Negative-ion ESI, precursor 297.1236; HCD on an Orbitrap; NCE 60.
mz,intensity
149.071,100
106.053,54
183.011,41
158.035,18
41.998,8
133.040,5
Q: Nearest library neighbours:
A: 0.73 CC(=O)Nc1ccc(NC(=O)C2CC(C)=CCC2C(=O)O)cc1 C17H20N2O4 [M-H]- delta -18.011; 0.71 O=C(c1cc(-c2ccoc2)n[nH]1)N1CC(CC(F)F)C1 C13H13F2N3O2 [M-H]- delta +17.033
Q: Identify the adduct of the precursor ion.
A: [M-H]-
Q: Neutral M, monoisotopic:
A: 298.1317
Q: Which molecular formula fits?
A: C17H18N2O3
Q: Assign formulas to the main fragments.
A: 149.071 C8H9N2O-, 106.053 C6H6N2-, 41.998 CNO-
Q: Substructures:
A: amide, benzene ring
Q: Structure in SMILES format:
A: O=C(C)Nc1ccc(NC(=O)COCc2ccccc2)cc1
